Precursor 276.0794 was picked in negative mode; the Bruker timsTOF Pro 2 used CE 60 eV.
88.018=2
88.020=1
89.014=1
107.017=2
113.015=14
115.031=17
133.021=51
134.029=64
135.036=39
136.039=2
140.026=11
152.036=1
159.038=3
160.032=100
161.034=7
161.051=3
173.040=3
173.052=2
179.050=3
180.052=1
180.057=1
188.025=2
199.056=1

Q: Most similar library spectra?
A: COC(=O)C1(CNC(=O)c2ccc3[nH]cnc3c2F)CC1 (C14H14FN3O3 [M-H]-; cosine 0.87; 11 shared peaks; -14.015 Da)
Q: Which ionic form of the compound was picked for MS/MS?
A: [M-H]-
Q: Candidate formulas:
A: C13H12FN3O3 (+1.5 ppm), C8H12F5N3O2 (+6.2 ppm), C8H18F2NO5P (-8.6 ppm); 33 CHNOPSFCl formulas within 10 ppm
Q: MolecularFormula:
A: C13H12FN3O3
Q: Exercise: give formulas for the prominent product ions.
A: 160.032 C8H3FN3-; 140.026 C8H2N3-; 135.036 C7H4FN2-; 134.029 C7H3FN2-; 133.021 C7H2FN2-
Q: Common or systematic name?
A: methyl 1-(6-fluoro-1H-1,3-benzodiazole-4-amido)cyclopropane-1-carboxylate
Q: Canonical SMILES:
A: COC(=O)C1(NC(=O)c2cc(F)cc3[nH]cnc23)CC1
